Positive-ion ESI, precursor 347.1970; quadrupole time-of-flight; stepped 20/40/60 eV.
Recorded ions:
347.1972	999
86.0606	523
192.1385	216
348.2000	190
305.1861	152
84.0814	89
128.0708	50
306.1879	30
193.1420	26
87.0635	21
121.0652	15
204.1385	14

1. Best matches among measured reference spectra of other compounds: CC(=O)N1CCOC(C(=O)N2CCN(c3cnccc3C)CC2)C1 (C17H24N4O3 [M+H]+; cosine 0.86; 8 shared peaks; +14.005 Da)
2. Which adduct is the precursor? [M+H]+
3. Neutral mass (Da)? 346.1893
4. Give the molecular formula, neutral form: C19H26N2O4
5. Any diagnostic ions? 84.0814 = tetrahydropyridinium (piperidine type)
6. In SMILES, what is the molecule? COc1ccc(C2CCN(C(=O)C3CN(C(C)=O)CCO3)CC2)cc1
